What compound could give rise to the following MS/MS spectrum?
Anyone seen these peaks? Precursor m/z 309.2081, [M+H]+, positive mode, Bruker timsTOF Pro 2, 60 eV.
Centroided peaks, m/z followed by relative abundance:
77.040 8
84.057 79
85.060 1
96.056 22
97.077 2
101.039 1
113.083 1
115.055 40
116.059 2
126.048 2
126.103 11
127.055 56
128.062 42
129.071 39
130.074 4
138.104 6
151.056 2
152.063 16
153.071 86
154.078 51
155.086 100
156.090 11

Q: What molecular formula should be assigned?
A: C19H24N4
Q: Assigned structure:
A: CCCn1c(C)nnc1CNC(C)c1ccc2ccccc2c1
Q: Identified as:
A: [(5-methyl-4-propyl-4H-1,2,4-triazol-3-yl)methyl][1-(naphthalen-2-yl)ethyl]amine
